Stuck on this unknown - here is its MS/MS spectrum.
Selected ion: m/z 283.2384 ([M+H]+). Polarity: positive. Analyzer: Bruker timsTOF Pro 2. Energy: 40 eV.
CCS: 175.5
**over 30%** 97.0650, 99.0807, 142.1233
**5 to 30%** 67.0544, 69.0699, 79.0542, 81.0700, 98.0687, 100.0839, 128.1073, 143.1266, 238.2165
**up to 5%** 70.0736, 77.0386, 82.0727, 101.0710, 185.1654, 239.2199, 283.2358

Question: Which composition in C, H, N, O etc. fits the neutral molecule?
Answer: C16H30N2O2
Question: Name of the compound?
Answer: 2-[(2-cyclohexylethyl)[(oxan-4-yl)methyl]amino]acetamide
Question: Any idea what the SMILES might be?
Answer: NC(=O)CN(CCC1CCCCC1)CC1CCOCC1
